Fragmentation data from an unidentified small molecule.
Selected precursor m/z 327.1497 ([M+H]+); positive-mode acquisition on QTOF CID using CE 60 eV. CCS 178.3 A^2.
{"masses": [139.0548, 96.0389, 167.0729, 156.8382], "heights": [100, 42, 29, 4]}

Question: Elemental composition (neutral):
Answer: C19H19FN2O2
Question: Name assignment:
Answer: 1'-[(3-fluoro-4-methoxyphenyl)methyl]-1,2-dihydrospiro[indole-3,3'-pyrrolidin]-2-one
Question: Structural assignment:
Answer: COc1ccc(CN2CCC3(C2)C(=O)Nc2ccccc23)cc1F
